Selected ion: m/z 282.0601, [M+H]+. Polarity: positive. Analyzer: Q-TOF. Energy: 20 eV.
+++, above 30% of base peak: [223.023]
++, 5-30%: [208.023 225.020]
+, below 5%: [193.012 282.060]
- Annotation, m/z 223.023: C11H8FO2S+
- So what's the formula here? C13H12FNO3S
- Substructures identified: ester, amide, methoxy, benzene ring, thiophene, aryl fluoride
- SMILES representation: COC(=O)c1sc2cccc(F)c2c1CNC(C)=O
